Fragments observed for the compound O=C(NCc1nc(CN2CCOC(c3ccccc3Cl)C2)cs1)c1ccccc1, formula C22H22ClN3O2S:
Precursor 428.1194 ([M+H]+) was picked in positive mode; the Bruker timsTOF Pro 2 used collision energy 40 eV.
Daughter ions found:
105.034 (100, C7H5O+), 231.059 (69, C12H11N2OS+), 134.061 (25, C8H8NO+), 98.006 (5, C4H4NS+), 77.039 (5, C6H5+), 166.042 (4, C9H9ClN+), 197.061 (3), 274.102 (2)
CCS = 195.3
